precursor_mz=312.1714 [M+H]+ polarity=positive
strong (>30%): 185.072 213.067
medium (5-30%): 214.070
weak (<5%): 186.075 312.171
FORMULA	C18H21N3O2
SMILES	C1CCCC1CNC(=O)Cn1nc(-c2ccccc2)ccc1=O
INSTRUMENT	Bruker timsTOF Pro 2
COLLISION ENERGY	20 eV
CCS	180.5
